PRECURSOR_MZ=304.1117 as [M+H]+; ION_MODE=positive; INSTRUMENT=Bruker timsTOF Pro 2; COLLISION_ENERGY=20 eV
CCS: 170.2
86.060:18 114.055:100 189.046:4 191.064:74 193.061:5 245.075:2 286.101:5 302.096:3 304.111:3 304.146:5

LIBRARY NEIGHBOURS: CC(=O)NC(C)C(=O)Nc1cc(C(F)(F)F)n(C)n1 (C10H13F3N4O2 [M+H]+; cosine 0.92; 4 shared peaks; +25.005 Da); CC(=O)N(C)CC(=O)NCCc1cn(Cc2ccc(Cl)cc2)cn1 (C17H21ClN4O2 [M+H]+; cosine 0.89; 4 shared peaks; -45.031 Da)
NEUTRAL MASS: 303.1041
FORMULA: C15H17N3O2S
FRAGMENTS: 286.101 C15H16N3OS+, 191.064 C10H11N2S+, 114.055 C5H8NO2+, 86.060 C4H8NO+
GROUPS: amide; benzene ring; thiazole
SMILES: CC(=O)N(C)CC(=O)Nc1nc(Cc2ccccc2)cs1
